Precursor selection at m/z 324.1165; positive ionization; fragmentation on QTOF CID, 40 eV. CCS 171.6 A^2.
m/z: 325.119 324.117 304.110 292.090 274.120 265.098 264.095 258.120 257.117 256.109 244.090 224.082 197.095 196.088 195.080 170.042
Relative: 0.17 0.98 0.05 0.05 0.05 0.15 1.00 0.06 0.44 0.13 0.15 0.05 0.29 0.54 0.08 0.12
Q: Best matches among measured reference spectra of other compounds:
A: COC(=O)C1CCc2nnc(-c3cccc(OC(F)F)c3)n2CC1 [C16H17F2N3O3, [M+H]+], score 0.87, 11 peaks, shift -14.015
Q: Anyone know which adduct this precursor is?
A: [M+H]+
Q: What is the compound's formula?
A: C15H15F2N3O3
Q: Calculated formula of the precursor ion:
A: C15H16F2N3O3+
Q: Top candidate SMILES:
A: COC(=O)C1CCn2c(nnc2-c2cccc(OC(F)F)c2)C1
